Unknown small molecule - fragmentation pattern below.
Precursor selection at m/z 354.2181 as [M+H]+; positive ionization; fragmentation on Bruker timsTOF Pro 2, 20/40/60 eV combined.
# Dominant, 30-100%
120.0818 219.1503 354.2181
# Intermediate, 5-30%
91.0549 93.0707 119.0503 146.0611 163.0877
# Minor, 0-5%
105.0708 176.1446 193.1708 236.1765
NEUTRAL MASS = 353.2103
PRECURSOR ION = C21H28N3O2+
FRAGMENTS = 219.1503 C13H19N2O+; 120.0818 C8H10N+; 91.0549 C7H7+
DIAGNOSTIC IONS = 91.0549 = benzyl/tropylium
FORMULA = C21H27N3O2
RDBE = 10
GROUPS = tertiary amine, urea, benzene ring
SMILES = CC(C)N(C)Cc1ccccc1CNC(=O)NC1COc2ccccc21
